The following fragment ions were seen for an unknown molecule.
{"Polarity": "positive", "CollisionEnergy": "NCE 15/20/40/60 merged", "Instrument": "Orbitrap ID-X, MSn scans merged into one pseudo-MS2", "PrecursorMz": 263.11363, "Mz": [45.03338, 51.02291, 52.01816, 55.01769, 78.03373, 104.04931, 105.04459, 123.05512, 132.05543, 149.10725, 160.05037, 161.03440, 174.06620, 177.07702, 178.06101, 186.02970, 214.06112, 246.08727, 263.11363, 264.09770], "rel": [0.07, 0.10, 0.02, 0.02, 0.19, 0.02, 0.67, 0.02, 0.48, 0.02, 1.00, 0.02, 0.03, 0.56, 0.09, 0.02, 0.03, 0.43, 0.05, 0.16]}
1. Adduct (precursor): [M+H]+
2. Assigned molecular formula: C12H14N4O3
3. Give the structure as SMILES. COCCC(=O)Nc1ccc2[nH]nc(C(N)=O)c2c1
